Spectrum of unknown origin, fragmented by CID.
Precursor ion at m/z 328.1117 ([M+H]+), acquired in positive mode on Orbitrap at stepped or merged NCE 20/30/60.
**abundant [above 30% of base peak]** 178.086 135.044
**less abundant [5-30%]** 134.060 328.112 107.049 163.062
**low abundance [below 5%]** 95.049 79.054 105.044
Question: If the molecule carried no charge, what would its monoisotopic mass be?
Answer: 327.1041
Question: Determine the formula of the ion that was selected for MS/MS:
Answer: C17H18N3O2S+
Question: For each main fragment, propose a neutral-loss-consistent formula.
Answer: 178.086 C10H12NO2+, 163.062 C9H9NO2+, 135.044 C8H7O2+, 134.060 C8H8NO+, 107.049 C7H7O+
Question: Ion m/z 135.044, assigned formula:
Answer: C8H7O2+
Question: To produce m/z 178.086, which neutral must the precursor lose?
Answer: C7H6N2S
Question: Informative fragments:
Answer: 135.044 = methylenedioxybenzyl or methoxybenzoyl
Question: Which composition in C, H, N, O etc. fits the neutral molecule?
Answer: C17H17N3O2S
Question: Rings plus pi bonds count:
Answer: 11
Question: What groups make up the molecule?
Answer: amide, methoxy, benzene ring, thiophene, pyrazole
Question: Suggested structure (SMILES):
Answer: COc1ccccc1C(=O)NCCn1ccc(-c2cccs2)n1
